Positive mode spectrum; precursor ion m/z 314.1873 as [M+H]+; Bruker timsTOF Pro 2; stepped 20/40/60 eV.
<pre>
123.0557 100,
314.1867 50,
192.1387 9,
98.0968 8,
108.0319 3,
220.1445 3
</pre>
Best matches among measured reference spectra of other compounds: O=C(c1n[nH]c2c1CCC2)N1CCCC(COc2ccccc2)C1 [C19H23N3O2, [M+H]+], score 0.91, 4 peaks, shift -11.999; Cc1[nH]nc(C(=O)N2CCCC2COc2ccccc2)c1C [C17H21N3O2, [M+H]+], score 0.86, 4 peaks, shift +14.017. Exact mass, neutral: 313.1790. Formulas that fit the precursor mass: C18H23N3O2 (+3.2 ppm), C10H28ClN7S (-4.9 ppm), C23H23N (-9.7 ppm); 26 CHNOPSFCl formulas within 10 ppm. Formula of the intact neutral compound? C18H23N3O2. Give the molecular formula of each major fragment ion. 192.1387 C12H18NO+, 123.0557 C6H7N2O+, 98.0968 C6H12N+. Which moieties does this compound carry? amide; benzene ring; piperidine; pyrazole. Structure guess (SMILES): O(CC1CCN(C(=O)c2cc(CC)n[nH]2)CC1)c1ccccc1.
